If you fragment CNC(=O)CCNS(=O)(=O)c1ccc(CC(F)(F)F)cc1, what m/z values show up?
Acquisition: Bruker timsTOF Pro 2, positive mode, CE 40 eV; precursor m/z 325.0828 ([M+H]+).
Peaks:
peak_list:
  - [109.045, 29]
  - [139.036, 14]
  - [159.008, 4]
  - [159.042, 100]
  - [177.052, 2]
  - [179.015, 5]
  - [187.048, 50]
  - [207.009, 18]
  - [223.004, 54]
  - [225.000, 3]
  - [252.031, 3]
Collision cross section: 171.3
